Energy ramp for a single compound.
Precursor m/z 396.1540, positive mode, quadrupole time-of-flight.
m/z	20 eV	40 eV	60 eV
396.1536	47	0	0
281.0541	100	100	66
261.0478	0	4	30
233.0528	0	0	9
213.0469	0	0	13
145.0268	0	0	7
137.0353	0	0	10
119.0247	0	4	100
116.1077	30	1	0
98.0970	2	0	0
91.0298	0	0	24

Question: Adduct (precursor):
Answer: [M+H]+
Question: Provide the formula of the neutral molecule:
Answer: C19H20F3N3O3
Question: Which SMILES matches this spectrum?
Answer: CN(CC1CC(O)C1)C(=O)Nc1ccc(Oc2ccc(C(F)(F)F)cc2)nc1
Question: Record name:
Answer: 3-methyl-3-{[(1s,3s)-3-hydroxycyclobutyl]methyl}-1-{6-[4-(trifluoromethyl)phenoxy]pyridin-3-yl}urea
